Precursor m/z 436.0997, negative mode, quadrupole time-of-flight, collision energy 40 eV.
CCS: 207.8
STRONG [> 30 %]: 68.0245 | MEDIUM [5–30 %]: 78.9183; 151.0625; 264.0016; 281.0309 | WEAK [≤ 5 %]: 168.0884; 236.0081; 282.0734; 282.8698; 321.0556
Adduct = [M+HCOO]-
Formula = C17H22BrN5O
Smiles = CC(Cn1cncn1)NC(=O)NC1CCCCc2cc(Br)ccc21
